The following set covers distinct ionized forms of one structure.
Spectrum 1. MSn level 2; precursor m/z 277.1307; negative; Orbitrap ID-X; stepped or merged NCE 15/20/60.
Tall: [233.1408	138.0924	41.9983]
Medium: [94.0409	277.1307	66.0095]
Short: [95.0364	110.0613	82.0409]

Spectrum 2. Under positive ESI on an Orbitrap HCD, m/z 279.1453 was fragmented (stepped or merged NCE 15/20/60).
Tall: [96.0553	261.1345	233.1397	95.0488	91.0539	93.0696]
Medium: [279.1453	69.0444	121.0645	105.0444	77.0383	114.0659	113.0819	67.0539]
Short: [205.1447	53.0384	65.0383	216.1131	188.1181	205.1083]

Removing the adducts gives 278.1380 from 277.1307 as [M-H]-; 278.1380 from 279.1453 as [M+H]+.
Question: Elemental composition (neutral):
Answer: C13H18N4O3
Question: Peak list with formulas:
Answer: from the [M-H]- precursor, 233.1408 C12H17N4O-, 138.0924 C8H12NO-, 94.0409 C4H4N3-, 66.0095 C2N3-, 41.9983 CNO-
Question: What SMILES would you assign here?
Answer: O=C(NCc1cnn(C)n1)C1(C(=O)O)CC2(CCC2)C1
